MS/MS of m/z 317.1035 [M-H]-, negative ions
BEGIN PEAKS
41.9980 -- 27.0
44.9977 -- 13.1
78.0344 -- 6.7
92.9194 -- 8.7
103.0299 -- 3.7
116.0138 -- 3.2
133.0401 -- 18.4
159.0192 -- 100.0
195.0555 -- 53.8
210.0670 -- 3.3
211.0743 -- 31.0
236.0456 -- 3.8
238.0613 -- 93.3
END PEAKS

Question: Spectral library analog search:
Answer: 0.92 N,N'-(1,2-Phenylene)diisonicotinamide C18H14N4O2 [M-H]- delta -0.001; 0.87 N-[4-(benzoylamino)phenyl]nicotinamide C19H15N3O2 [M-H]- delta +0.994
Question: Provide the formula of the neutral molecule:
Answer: C18H14N4O2
Question: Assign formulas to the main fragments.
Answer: 238.0613 C13H8N3O2-, 211.0743 C12H9N3O-, 195.0555 C12H7N2O-, 159.0192 C8H3N2O2-, 133.0401 C7H5N2O-, 103.0299 C6H3N2-, 78.0344 C5H4N-, 41.9980 CNO-
Question: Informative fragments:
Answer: 41.9980 = cyanate
Question: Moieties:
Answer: amide, benzene ring, pyridine
Question: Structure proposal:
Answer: O=C(Nc1ccccc1NC(=O)c1cccnc1)c1cccnc1
Question: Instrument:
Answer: Orbitrap ID-X
Question: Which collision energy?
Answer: NCE 60%
